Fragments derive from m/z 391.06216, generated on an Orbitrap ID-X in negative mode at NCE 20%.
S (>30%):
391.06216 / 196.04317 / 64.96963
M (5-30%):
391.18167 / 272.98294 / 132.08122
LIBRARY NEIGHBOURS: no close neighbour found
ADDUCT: [M-H]-
FORMULA: C18H20N2O2S3
